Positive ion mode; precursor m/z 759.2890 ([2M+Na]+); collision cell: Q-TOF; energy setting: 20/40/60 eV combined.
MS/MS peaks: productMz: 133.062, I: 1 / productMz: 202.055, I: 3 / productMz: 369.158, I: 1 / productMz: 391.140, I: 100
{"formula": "C19H20N4O4", "precursor_ion": "C38H40N8NaO8+", "smiles": "c1(C(=O)NCC(=O)Nc2cc(C(N)=O)cc(C(N)=O)c2)cc(C)cc(C)c1"}
